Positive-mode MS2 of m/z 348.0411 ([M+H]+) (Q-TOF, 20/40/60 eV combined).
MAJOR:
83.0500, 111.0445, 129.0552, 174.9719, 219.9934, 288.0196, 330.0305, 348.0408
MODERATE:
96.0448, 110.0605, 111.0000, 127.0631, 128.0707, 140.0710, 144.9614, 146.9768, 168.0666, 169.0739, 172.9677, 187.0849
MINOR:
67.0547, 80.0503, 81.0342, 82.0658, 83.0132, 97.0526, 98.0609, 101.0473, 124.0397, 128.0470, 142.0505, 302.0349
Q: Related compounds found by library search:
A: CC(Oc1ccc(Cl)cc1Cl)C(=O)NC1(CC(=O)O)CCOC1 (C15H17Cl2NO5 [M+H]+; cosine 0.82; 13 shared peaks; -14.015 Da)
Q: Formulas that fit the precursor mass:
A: C14H15Cl2NO5 (+3.2 ppm), C12H17Cl2F2NO2S (+3.8 ppm), C19H4F3N3O (+9.2 ppm); 110 CHNOPSFCl formulas within 10 ppm
Q: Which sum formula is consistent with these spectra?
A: C14H15Cl2NO5
Q: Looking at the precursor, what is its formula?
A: C14H16Cl2NO5+
Q: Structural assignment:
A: C1(CC(=O)O)(NC(=O)COc2ccc(Cl)cc2Cl)CCOC1
Q: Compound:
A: 2-{3-[2-(2,4-dichlorophenoxy)acetamido]oxolan-3-yl}acetic acid
